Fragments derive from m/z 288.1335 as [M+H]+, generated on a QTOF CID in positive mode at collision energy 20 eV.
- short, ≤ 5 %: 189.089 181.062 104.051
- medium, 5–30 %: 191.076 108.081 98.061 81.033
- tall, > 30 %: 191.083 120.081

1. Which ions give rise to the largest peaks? 191.083 C10H11N2O2+, 120.081 C8H10N+, 108.081 C7H10N+
2. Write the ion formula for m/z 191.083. C10H11N2O2+
3. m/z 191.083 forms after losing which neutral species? C5H7NO
4. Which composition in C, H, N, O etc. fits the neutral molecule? C15H17N3O3
5. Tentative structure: CN(CC(=O)NC(=O)NCc1ccco1)c1ccccc1
